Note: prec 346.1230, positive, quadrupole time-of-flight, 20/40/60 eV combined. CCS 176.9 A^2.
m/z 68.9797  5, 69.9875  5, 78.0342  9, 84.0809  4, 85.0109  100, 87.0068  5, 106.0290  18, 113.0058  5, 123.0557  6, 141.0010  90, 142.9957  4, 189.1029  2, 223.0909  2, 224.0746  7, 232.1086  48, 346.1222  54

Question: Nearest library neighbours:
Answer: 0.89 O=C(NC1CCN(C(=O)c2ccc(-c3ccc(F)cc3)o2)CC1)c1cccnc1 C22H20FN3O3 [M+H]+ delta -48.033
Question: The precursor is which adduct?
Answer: [M+H]+
Question: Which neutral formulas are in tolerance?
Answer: C17H17ClFN5 (+0.2 ppm), C17H19N3O3S (+2.9 ppm), C20H15F4N (+4.8 ppm), C16H18F3NO4 (-8.9 ppm); 72 CHNOPSFCl formulas within 10 ppm
Question: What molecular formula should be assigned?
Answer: C17H19N3O3S
Question: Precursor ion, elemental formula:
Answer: C17H20N3O3S+
Question: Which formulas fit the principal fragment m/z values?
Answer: 232.1086 C12H14N3O2+; 224.0746 C11H14NO2S+; 141.0010 C6H5O2S+; 123.0557 C6H7N2O+; 113.0058 C5H5OS+; 106.0290 C6H4NO+; 85.0109 C4H5S+; 78.0342 C5H4N+
Question: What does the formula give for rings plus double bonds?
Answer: 10
Question: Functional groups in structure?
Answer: amide, thioether, pyridine, piperidine, furan
Question: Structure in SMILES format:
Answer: CSc1ccc(C(=O)N2CCC(NC(=O)c3cccnc3)CC2)o1
Question: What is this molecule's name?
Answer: N-{1-[5-(methylsulfanyl)furan-2-carbonyl]piperidin-4-yl}pyridine-3-carboxamide
